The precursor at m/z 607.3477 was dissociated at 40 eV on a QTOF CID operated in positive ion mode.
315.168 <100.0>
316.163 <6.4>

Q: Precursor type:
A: [2M+Na]+
Q: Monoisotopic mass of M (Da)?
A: 292.1787
Q: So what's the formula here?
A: C16H24N2O3
